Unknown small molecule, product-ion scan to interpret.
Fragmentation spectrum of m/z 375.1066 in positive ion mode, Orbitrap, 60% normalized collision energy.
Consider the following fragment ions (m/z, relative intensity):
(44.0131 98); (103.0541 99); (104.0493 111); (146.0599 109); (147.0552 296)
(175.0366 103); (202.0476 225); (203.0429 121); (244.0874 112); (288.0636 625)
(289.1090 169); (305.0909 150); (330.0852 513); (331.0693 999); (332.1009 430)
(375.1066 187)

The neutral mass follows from [M+H]+ as 375.1066 - 1.0073 = 374.0993 Da.
Candidate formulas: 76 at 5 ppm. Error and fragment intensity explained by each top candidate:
C9H15F4N8O2P +0.4 ppm, 98%
C18H13F3N4O2 +0.7 ppm, 96%
C16H10N10O2 +1.3 ppm, 96%
C12H15FN6O7 +1.9 ppm, 93%
Equal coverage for C18H13F3N4O2 and C9H15F4N8O2P in the MS/MS; the formula we report is C18H13F3N4O2 (+0.7 ppm, RDBE 13).
How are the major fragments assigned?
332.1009 C17H13F3N3O+, loss of isocyanic acid (CHNO)
330.0852 C17H11F3N3O+, loss of formamide (or NH3 + CO) (CH3NO)
244.0874 C16H10N3+, loss of C2H4F3NO2
104.0493 C7H6N+, loss of C11H8F3N3O2
44.0131 CH2NO+, loss of C17H12F3N3O
Our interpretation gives GNF-2 (C18H13F3N4O2): NC(=O)c1cccc(-c2cc(Nc3ccc(OC(F)(F)F)cc3)ncn2)c1
